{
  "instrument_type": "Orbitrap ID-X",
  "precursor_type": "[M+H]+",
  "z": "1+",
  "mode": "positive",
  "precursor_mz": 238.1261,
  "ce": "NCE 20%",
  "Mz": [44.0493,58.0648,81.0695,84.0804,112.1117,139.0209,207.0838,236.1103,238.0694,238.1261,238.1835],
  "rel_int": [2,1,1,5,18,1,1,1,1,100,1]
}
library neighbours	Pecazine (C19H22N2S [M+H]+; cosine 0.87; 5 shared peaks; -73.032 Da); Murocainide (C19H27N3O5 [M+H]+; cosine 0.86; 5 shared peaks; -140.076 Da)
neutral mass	237.1187
formula	C13H19NOS
precursor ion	C13H20NOS+
class	Aryl thioethers
smiles	CN1CCCC1CCSc1ccc(O)cc1
